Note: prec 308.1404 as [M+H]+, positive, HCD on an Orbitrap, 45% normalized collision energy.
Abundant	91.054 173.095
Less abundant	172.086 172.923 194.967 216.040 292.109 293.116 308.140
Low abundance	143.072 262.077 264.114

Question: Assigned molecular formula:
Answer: C18H17N3O2
Question: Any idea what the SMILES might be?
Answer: COc1cc(O)ccc1C1Nc2ccccc2-c2cc(C)nn21
Question: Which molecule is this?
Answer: 3-methoxy-4-(2-methyl-5,6-dihydropyrazolo[1,5-c]quinazolin-5-yl)phenol
